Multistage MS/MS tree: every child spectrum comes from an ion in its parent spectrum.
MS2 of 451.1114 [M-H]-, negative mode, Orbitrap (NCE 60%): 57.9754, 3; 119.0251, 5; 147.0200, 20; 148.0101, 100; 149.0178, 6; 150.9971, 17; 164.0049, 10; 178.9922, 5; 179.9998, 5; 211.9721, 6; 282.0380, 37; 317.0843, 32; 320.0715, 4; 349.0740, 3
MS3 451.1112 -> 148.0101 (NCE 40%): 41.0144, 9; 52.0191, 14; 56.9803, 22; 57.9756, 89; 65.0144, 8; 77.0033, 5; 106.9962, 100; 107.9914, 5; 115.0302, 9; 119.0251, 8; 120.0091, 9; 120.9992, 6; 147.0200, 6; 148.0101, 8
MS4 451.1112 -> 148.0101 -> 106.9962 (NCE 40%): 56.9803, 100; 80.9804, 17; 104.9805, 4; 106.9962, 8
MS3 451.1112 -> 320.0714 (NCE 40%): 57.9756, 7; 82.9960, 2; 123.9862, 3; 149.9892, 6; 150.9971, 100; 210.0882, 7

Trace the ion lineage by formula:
C19H23N4O5S2- -(C12H19N2O5S)-> C7H4N2S- -(CHN2)-> C6H3S-
Formula: C19H24N4O5S2
Smiles: C1(=O)CC(C(=O)Nc2nc3ccc(S(=O)(=O)N4CCCC4)cc3s2)CN1CCOC
